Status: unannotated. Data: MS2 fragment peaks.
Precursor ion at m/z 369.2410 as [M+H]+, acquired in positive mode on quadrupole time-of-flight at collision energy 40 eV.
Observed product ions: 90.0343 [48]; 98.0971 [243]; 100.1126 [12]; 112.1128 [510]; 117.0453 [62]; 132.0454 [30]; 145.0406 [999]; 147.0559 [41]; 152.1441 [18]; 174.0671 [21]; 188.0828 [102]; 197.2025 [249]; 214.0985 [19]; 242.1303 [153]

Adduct [M+H]+ -> M = 369.2410 - 1.0073 = 368.2337 Da
A 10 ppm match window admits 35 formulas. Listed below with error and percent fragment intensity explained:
C17H29FN6O2 +0.3 ppm, 48%
C12H30ClFN10 +2.7 ppm, 94%
C20H28N6O +3.4 ppm, 100%
C15H28F4N6 +7.0 ppm, 96%
Result: C20H28N6O explains the most MS/MS signal at +3.4 ppm, RDBE 10.
Fragment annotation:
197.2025 C12H25N2+, loss of C8H4N4O
132.0454 C8H6NO+, loss of C12H23N5
112.1128 C7H14N+, loss of C13H15N5O
98.0971 C6H12N+, loss of C14H17N5O
90.0343 C6H4N+, loss of C14H25N5O
The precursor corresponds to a C20H28N6O species with structure O=C(c1ccccc1-n1cnnn1)N1CCCC(CN2CCCCCC2)C1.
